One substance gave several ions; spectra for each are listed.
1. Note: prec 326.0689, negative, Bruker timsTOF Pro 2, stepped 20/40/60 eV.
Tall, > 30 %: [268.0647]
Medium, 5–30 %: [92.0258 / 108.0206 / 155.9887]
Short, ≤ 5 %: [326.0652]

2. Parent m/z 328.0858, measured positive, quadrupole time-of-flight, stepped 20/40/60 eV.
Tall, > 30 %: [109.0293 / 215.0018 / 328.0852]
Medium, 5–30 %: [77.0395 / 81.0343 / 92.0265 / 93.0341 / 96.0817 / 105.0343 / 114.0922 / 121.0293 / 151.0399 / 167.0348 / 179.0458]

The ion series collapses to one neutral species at 327.0762 from 326.0689 as [M-H]-; 327.0785 from 328.0858 as [M+H]+.
Q: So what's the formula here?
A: C14H17NO6S
Q: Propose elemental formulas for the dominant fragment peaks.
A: from the [M+H]+ precursor, 215.0018 C8H7O5S+, 151.0399 C8H7O3+, 96.0817 C6H10N+, 93.0341 C6H5O+, 92.0265 C6H4O+
Q: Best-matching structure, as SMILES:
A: O=C(O)COc1ccc(S(=O)(=O)N2CCC23CCOC3)cc1
